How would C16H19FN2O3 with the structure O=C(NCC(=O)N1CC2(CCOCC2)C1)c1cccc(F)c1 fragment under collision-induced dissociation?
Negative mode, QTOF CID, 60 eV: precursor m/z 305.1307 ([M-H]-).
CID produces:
strong (>30%): 95.0301 114.0346 134.0408
medium (5-30%): 75.0236 114.0367
CCS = 173.9
